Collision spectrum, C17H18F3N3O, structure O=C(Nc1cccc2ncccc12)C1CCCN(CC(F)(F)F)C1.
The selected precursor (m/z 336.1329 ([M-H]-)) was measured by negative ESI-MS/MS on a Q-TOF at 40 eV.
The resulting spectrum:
# ProductMz,Int.
336.1342,0.128
316.1275,0.606
296.1215,0.421
276.1139,0.140
266.1296,0.099
197.0722,0.170
169.0411,0.300
143.0617,1.000
Ion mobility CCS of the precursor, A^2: 178.5
